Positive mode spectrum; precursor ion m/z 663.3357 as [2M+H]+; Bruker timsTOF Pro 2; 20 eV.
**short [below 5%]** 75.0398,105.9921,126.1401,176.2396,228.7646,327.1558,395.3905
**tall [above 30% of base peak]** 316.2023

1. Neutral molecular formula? C16H21N5O3
2. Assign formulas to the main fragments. 105.9921 C5NO2+
3. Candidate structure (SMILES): C1C(n2ccnc2C)CCCN1C(=O)Cn1ccc(=O)n(C)c1=O
